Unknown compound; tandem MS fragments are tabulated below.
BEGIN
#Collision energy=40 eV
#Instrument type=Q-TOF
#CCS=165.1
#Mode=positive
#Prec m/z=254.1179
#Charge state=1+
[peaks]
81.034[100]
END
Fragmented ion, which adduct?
[M+H-NH3]+
Write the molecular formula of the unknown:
C16H18N2O2
Top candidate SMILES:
CC1c2ccccc2CCN1C(=O)c1ccc(CN)o1
